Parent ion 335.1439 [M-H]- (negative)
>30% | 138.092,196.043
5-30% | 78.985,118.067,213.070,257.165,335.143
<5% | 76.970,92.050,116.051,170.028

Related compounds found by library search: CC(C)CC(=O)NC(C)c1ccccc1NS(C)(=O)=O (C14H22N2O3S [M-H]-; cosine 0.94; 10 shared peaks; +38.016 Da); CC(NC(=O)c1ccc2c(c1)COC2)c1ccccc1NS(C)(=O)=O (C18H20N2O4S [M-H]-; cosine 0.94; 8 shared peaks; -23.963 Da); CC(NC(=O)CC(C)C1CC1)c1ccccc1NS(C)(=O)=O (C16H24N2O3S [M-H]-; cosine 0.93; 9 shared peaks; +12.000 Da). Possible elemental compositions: C17H24N2O3S (+1.2 ppm), C16H26ClFO4 (+2.4 ppm), C19H25ClO3 (+5.8 ppm); 49 CHNOPSFCl formulas within 10 ppm. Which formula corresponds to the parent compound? C17H24N2O3S. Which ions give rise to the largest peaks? 257.165 C16H21N2O-; 213.070 C9H13N2O2S-; 196.043 C9H10NO2S-; 138.092 C8H12NO-; 78.985 CH3O2S-. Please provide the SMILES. CC(NC(=O)C1CC2CCC1C2)c1ccccc1NS(C)(=O)=O. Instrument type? Bruker timsTOF Pro 2. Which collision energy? 40 eV. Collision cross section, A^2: 180.5.
